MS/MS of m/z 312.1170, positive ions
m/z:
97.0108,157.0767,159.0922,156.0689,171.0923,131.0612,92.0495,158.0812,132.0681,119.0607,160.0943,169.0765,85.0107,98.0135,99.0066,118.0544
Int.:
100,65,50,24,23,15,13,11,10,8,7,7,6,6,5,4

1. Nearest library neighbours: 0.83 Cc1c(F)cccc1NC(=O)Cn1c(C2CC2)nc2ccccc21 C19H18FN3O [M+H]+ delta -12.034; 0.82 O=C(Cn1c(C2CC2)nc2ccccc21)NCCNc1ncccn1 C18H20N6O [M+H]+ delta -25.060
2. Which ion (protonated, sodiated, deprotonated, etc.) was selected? [M+H]+
3. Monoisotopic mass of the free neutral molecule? 311.1092
4. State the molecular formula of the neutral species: C17H17N3OS
5. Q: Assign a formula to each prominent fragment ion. 159.0922 C10H11N2+, 157.0767 C10H9N2+, 97.0108 C5H5S+
6. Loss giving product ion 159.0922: C7H7NOS
7. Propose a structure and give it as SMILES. O=C(Cn1c(C2CC2)nc2ccccc21)NCc1ccsc1
8. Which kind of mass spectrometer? Bruker timsTOF Pro 2
9. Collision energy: 60 eV
10. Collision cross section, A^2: 174.8
